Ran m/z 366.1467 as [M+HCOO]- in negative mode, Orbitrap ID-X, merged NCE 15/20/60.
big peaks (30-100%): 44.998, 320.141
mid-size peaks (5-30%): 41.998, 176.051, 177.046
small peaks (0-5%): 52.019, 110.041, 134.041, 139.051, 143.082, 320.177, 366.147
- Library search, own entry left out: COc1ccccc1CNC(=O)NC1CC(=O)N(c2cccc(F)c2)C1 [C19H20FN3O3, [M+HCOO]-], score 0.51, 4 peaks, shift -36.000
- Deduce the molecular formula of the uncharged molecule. C16H20FN3O3
- Label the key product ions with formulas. 320.141 C16H19FN3O3-; 41.998 CNO-
- Can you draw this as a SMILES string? O=C(NC1CC(=O)N(c2cccc(F)c2)C1)N1CCC(O)CC1
